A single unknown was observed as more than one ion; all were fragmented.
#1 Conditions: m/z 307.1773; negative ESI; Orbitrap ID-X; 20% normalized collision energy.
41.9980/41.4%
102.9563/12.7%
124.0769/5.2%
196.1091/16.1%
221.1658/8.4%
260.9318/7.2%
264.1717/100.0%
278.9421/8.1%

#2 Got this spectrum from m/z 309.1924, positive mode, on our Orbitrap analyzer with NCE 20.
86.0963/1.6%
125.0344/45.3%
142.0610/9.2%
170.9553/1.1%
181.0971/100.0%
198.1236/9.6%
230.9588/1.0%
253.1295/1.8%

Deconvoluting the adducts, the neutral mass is 308.1846 from 307.1773 as [M-H]-, 308.1851 from 309.1924 as [M+H]+.
Formula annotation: C15H24N4O3
What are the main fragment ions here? from the [M+H]+ precursor, 198.1236 C9H16N3O2+; 181.0971 C9H13N2O2+; 142.0610 C5H8N3O2+; 125.0344 C5H5N2O2+
Compound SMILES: CC(C)(C)n1cc(CNC(=O)NCC2CCC2)c(=O)[nH]c1=O
